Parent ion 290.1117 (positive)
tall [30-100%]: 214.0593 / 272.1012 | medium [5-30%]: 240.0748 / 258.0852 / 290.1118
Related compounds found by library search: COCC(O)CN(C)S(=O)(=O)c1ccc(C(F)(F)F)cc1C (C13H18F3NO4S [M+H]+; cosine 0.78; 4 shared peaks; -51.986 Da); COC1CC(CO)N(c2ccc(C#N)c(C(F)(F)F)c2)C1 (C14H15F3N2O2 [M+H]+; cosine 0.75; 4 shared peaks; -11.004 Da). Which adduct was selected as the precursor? [M+H]+. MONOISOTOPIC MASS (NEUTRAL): 289.1038. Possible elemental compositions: C15H16FN3S (-1.6 ppm), C12H14F3N3O2 (+2.1 ppm), C8H16N7O3P (-2.8 ppm), C15H13F2N3O (+6.1 ppm), C7H21ClN5O3P (-9.1 ppm); 27 CHNOPSFCl formulas within 10 ppm. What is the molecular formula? C12H14F3N3O2. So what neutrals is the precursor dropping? H2O (water) to 272.1012. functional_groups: alcohol, methoxy, nitrile, pyridine, trifluoromethyl. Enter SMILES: COCC(O)CN(C)c1nc(C(F)(F)F)ccc1C#N. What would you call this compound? 2-[(2-hydroxy-3-methoxypropyl)(methyl)amino]-6-(trifluoromethyl)pyridine-3-carbonitrile. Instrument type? Bruker timsTOF Pro 2. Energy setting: 20 eV. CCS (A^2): 157.9.
